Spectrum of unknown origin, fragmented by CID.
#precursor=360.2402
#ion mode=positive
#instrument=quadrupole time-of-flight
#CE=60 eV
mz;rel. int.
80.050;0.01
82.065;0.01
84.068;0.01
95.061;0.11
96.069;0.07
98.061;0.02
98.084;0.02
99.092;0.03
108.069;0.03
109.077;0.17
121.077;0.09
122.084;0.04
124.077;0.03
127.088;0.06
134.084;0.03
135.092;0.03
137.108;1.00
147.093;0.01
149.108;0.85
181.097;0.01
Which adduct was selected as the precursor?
[M+H]+
Suggest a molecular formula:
C19H29N5O2
Anyone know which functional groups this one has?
amide; lactam; tertiary amine; piperazine; imidazole
Deduced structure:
Cc1nc2n(c1CN1CCN(C(=O)C3CC(=O)N(C)C3)CC1)CCCC2
